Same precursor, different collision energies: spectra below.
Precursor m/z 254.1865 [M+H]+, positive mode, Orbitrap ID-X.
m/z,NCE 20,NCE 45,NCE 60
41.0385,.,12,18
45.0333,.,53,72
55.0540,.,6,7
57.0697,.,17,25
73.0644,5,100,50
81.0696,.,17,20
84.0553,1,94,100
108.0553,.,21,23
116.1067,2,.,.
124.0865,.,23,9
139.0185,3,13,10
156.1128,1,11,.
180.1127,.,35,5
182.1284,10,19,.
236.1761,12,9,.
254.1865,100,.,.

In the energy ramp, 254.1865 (C13H24N3O2+) starts as the base peak and 84.0553 (C3H6N3+) ends as it.
Question: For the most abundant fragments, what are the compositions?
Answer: 236.1761 C13H22N3O+; 182.1284 C9H16N3O+; 180.1127 C9H14N3O+; 156.1128 C7H14N3O+; 124.0865 C6H10N3+; 108.0553 C5H6N3+; 84.0553 C3H6N3+; 81.0696 C6H9+
Question: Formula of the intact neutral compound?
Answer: C13H23N3O2
Question: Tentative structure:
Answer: COCC(C)n1ccc(NC(=O)CC(C)(C)C)n1
